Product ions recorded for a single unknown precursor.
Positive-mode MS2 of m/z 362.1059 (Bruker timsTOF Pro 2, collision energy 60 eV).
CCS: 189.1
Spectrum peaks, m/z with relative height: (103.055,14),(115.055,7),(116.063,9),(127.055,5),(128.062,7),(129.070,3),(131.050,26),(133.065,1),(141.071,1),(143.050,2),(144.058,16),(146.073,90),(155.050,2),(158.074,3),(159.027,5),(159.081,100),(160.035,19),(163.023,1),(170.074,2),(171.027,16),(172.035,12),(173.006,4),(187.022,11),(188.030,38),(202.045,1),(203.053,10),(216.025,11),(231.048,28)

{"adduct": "[M+H]+", "formula": "C18H19NO5S", "smiles": "COc1ccc(-c2cc(C(=O)N3CCOCC3C(=O)O)sc2C)cc1"}
